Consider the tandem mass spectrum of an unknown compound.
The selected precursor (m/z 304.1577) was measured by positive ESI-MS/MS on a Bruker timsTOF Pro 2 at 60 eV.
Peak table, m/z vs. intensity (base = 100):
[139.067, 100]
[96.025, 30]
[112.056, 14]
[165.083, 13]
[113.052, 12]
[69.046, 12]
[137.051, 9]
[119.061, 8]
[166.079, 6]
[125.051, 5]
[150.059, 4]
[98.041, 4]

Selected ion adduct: [M+H]+. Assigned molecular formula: C15H18FN5O. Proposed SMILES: O=C(CCn1cccn1)N1CCN(c2ncccc2F)CC1.
